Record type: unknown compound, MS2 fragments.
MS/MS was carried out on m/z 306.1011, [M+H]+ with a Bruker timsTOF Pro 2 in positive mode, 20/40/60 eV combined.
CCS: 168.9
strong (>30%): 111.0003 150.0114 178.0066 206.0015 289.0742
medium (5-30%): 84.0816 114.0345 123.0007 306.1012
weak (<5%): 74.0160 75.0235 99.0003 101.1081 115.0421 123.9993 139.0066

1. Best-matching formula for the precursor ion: C15H17ClN3O2+
2. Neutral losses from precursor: H3N (ammonia) to 289.0742
3. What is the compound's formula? C15H16ClN3O2
4. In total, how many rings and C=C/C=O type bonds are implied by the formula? 9
5. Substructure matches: amide; primary amine; benzene ring; piperidine; aryl chloride
6. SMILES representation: NC1CCN(C(=O)c2conc2-c2ccc(Cl)cc2)CC1
